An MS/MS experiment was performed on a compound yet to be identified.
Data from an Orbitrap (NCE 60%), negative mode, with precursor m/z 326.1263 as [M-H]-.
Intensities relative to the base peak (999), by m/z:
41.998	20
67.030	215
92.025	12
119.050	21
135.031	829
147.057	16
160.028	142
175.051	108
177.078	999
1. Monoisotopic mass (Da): 327.1331
2. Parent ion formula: C16H16N5O3-
3. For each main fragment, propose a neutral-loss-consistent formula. 175.051 C9H7N2O2-; 160.028 C8H4N2O2-; 67.030 C3H3N2-
4. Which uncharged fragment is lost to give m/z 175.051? C7H9N3O
5. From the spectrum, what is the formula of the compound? C16H17N5O3
6. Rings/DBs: 11
7. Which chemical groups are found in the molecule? amide; methoxy; benzene ring; pyrazole
8. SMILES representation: n1ccc(C(=O)Nc2nnc(-c3cccc(OC)c3)o2)n1C(C)C
